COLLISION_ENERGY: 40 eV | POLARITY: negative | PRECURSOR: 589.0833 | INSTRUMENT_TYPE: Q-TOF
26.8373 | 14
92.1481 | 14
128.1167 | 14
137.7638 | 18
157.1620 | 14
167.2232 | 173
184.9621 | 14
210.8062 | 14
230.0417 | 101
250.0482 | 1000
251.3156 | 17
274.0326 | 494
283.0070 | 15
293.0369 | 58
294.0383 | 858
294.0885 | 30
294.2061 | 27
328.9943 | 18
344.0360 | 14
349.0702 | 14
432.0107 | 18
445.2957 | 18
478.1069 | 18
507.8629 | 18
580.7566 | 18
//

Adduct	[2M-H]-
Formula	C14H8F3NO3
Name	3-[(2,4,5-trifluorophenyl)carbamoyl]benzoic acid
Smiles	O=C(O)c1cccc(C(=O)Nc2cc(F)c(F)cc2F)c1
